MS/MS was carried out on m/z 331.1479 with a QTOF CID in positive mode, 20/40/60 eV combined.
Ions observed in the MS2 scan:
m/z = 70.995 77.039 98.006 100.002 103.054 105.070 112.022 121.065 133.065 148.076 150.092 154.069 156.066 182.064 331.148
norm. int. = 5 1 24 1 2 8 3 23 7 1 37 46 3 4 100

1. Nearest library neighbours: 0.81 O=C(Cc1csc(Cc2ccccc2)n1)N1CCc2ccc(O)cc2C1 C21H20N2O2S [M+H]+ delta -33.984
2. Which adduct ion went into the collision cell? [M+H]+
3. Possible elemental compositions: C18H22N2O2S (+1.3 ppm), C9H23ClN6O5 (-3.7 ppm), C15H20F2N2O4 (+4.6 ppm), C18H19FN2O3 (+8.0 ppm); 58 CHNOPSFCl formulas within 10 ppm
4. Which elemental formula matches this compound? C18H22N2O2S
5. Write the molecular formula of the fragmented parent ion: C18H23N2O2S+
6. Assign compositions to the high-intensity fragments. 154.069 C8H12NS+, 150.092 C9H12NO+, 98.006 C4H4NS+
7. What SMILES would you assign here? CC(C)(C)c1nc(CC(=O)N2CCc3ccc(O)cc3C2)cs1
8. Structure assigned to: 2-(2-tert-butyl-1,3-thiazol-4-yl)-1-(7-hydroxy-1,2,3,4-tetrahydroisoquinolin-2-yl)ethan-1-one
